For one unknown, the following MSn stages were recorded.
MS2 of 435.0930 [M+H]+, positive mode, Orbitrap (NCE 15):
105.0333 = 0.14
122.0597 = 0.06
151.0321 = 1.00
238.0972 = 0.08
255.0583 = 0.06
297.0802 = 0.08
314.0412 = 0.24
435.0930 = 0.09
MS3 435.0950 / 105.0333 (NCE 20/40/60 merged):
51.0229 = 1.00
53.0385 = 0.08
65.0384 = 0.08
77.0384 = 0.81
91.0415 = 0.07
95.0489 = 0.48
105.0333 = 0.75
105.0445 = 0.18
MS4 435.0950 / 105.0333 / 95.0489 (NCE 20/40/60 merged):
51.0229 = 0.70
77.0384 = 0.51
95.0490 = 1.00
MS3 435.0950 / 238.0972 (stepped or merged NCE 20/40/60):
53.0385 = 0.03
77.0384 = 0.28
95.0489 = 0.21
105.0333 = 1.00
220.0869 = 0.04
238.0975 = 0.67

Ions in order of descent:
C22H19N4O2S2+, minus C15H14N4OS2 gives C7H5O+
Formula	C22H18N4O2S2
Smiles	O=C(NC(=S)Nc1ccccc1NC(=S)NC(=O)c1ccccc1)c1ccccc1
Name	N-[[2-(benzoylcarbamothioylamino)phenyl]carbamothioyl]benzamide
